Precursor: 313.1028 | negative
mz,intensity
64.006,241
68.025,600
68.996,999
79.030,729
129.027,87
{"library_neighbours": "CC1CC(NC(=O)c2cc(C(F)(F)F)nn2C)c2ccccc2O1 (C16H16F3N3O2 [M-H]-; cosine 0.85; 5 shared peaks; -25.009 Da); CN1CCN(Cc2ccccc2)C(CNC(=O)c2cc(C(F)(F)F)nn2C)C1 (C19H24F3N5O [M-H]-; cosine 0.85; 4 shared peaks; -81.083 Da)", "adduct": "[M-H]-", "neutral_mass": "314.1103", "formula": "C12H13F3N6O", "precursor_ion": "C12H12F3N6O-", "fragments": "129.027 C5H3F2N2-, 79.030 C4H3N2-, 68.996 CF3-, 68.025 C2H2N3-, 64.006 C3N2-", "smiles": "C(=O)(NC1CCCn2ncnc21)c1cc(C(F)(F)F)nn1C", "instrument": "Bruker timsTOF Pro 2", "collision_energy": "60 eV", "ccs": "178.1"}
